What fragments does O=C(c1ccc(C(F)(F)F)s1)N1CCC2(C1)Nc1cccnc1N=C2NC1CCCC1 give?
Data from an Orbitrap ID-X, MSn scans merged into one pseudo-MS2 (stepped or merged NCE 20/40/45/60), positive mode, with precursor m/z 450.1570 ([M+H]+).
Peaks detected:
# strong (over 30%)
160.0868 [C9H10N3+]; 450.1563 [C21H23F3N5OS+]
# medium (5 to 30%)
93.0446 [C5H5N2+]; 146.0712 [C8H8N3+]; 170.0713 [C10H8N3+]; 173.0823 [C9H9N4+]; 178.9774 [C6H2F3OS+]; 185.0822 [C10H9N4+]; 186.0900 [C10H10N4+]; 187.0978 [C10H11N4+]; 241.1448 [C14H17N4+]; 355.0829; 365.0673 [C16H12F3N4OS+]
# weak (up to 5%)
50.0181; 120.0555 [C6H6N3+]; 132.0556 [C7H6N3+]; 133.0634 [C7H7N3+]; 158.0712 [C9H8N3+]; 382.0940 [C16H15F3N5OS+]
